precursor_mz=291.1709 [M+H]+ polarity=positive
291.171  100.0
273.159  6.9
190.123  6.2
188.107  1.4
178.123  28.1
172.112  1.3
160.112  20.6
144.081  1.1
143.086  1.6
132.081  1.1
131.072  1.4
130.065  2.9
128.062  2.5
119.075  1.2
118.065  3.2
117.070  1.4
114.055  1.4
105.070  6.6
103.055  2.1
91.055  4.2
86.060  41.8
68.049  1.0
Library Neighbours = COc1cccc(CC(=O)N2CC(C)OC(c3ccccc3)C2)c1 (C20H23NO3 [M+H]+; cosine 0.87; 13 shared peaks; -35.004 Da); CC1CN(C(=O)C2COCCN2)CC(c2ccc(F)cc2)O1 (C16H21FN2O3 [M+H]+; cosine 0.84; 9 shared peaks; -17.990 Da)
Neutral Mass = 290.1630
Candidate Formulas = C16H22N2O3 (+2.0 ppm), C11H23ClN6O (+5.0 ppm), C13H26N2O3S (-9.6 ppm); 14 CHNOPSFCl formulas within 10 ppm
Formula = C16H22N2O3
Precursor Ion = C16H23N2O3+
Diagnostic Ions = 91.055 = benzyl/tropylium
Smiles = CC1CN(C(=O)C2CNCCO2)CC(c2ccccc2)O1
Instrument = Bruker timsTOF Pro 2
Collision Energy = stepped 20/40/60 eV
Ccs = 175.6
